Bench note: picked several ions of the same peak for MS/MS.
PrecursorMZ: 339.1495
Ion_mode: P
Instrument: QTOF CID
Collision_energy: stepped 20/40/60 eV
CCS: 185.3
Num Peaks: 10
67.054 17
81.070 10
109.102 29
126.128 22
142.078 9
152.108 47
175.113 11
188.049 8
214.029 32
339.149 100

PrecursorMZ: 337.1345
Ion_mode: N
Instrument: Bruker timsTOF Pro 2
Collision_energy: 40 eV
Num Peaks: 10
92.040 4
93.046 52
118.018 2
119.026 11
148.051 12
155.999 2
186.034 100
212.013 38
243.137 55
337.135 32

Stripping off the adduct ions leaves 338.1422 from 339.1495 as [M+H]+; 338.1418 from 337.1345 as [M-H]-.
Predicted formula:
C15H22N4O3S
Which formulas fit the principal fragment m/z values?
from the [M-H]- precursor, 243.137 C14H17N3O-, 212.013 C7H6N3O3S-, 186.034 C6H8N3O2S-, 148.051 C7H6N3O-, 93.046 C5H5N2-
Which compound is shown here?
(3aR,7aR)-N-[5-(methylsulfamoyl)pyridin-2-yl]-octahydro-1H-indole-1-carboxamide
Inferred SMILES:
CNS(=O)(=O)c1ccc(NC(=O)N2CCC3CCCCC32)nc1
